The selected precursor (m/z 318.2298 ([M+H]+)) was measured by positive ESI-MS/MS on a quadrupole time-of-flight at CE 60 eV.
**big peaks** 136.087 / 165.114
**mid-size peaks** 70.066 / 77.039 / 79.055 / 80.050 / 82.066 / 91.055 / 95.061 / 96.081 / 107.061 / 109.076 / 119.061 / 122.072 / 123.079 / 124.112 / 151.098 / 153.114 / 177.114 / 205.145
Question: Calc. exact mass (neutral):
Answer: 317.2216
Question: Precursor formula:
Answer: C17H28N5O+
Question: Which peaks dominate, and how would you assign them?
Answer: 165.114 C8H13N4+; 153.114 C7H13N4+; 136.087 C7H10N3+; 124.112 C8H14N+; 109.076 C6H9N2+; 107.061 C6H7N2+; 96.081 C6H10N+; 95.061 C5H7N2+
Question: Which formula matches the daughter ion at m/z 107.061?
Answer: C6H7N2+
Question: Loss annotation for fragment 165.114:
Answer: C9H15NO
Question: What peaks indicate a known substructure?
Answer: 70.066 = pyrrolinium (proline/pyrrolidine immonium)
Question: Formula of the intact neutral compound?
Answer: C17H27N5O
Question: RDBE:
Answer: 7
Question: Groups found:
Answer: amide, aniline nitrogen, pyrrolidine, pyrimidine
Question: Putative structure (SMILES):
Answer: C1CCC(C2CCCN2c2nc(C)cc(N(C)C)n2)N1C(C)=O
